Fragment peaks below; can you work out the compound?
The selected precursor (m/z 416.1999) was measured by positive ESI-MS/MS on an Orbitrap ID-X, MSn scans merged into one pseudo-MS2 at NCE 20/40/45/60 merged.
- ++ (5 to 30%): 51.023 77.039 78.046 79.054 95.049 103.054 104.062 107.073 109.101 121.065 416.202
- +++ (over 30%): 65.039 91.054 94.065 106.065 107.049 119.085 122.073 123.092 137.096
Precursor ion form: [M+H]+. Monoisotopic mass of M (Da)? 415.1930. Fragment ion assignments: 123.092 C7H11N2+; 119.085 C9H11+; 91.054 C7H7+. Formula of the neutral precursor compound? C22H29N3O3S. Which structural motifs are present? amide; sulfonamide; benzene ring; pyridine; piperidine. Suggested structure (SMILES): Cc1cc(C)c(S(=O)(=O)N2CCC(C(=O)NCc3ccc(C)nc3)CC2)c(C)c1.
